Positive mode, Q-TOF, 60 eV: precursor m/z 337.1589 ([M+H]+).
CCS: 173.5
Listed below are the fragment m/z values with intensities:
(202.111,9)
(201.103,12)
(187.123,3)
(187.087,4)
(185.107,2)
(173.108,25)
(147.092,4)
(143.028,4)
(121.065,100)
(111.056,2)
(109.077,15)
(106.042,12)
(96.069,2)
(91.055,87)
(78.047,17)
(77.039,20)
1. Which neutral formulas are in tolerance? C10H24N8OS2 (+0.5 ppm), C17H24N2O3S (+2.6 ppm), C10H21FN8O2S (+7.1 ppm), C14H28N2O3S2 (-7.5 ppm), C12H22F2N6OS (-8.2 ppm); 50 CHNOPSFCl formulas within 10 ppm
2. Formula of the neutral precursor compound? C17H24N2O3S
3. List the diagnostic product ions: 91.055 = benzyl/tropylium; 77.039 = phenyl
4. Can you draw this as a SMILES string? c1(C)c(C)nc(S(=O)(=O)Cc2cccc(OC)c2)n1CCCC
